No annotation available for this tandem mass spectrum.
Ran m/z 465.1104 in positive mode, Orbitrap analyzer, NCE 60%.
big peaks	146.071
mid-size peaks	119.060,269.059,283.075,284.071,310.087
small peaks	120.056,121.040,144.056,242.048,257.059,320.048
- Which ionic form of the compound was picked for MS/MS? [M+H]+
- What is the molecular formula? C22H18Cl2N8
- Can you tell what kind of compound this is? Diazines / Pyrimidines and pyrimidine derivatives
- Structure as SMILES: Cc1cnc(-c2cnc(NCCNc3ccc(C#N)cn3)nc2-c2ccc(Cl)cc2Cl)[nH]1
